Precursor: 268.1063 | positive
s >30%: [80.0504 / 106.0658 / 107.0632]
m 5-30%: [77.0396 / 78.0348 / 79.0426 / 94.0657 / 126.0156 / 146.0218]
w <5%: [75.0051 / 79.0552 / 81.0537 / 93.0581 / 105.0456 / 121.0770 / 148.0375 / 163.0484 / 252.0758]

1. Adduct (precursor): [M+H]+
2. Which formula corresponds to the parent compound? C13H12F3N3
3. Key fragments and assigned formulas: 146.0218 C6H3F3N+, 106.0658 C7H8N+, 94.0657 C6H8N+, 80.0504 C5H6N+, 79.0426 C5H5N+
4. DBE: 8
5. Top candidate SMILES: CC(Nc1ccc(C(F)(F)F)cn1)c1ccncc1
6. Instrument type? Bruker timsTOF Pro 2
7. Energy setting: 60 eV
8. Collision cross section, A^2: 161.7
